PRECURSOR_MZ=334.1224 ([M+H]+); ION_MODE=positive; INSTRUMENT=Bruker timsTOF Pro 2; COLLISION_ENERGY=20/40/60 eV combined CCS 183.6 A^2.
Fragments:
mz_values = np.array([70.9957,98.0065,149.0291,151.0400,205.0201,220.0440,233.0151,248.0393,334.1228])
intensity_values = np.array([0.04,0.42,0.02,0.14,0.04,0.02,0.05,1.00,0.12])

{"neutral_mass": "333.1147", "formula": "C16H19N3O3S", "groups": "amide; methoxy; primary amine; benzene ring; pyrrolidine; thiazole", "smiles": "COc1cc(C(=O)N2CCC(N)C2)ccc1OCc1cscn1"}
